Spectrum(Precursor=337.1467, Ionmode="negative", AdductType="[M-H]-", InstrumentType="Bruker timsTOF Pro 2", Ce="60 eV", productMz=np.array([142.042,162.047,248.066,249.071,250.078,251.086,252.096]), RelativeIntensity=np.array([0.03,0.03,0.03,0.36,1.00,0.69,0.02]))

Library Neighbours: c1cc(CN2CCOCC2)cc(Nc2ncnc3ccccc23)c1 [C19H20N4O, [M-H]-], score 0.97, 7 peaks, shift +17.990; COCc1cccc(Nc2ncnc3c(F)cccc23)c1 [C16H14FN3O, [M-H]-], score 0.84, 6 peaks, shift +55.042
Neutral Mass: 338.1543
Candidate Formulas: C19H27FS2 (+0.5 ppm), C19H19FN4O (-0.9 ppm), C14H19F5N4 (+2.9 ppm), C16H25F3O2S (+3.7 ppm); 48 CHNOPSFCl formulas within 10 ppm
Formula: C19H19FN4O
Fragments: 250.078 C15H9FN3-
Neutral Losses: C4H9NO (morpholine) to 250.078
Smiles: Fc1cccc2c(Nc3cccc(CN4CCOCC4)c3)ncnc12
